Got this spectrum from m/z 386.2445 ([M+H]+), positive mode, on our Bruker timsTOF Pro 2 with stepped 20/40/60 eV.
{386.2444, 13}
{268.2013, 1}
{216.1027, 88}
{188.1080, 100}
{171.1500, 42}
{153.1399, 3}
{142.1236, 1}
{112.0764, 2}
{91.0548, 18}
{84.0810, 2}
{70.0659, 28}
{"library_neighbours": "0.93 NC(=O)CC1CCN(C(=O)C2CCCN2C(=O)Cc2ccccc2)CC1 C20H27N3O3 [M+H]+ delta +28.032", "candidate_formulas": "C22H31N3O3 (+1.8 ppm), C11H31N9O6 (-6.5 ppm), C27H31NO (-8.7 ppm); 45 CHNOPSFCl formulas within 10 ppm", "formula": "C22H31N3O3", "precursor_ion": "C22H32N3O3+", "fragments": "216.1027 C13H14NO2+; 188.1080 C12H14NO+; 171.1500 C9H19N2O+; 91.0548 C7H7+; 70.0659 C4H8N+", "diagnostic_ions": "91.0548 = benzyl/tropylium, 84.0810 = tetrahydropyridinium (piperidine type), 70.0659 = pyrrolinium (proline/pyrrolidine immonium)", "smiles": "CCCNC(=O)C1CCCN(C(=O)C2CCCN2C(=O)Cc2ccccc2)C1"}
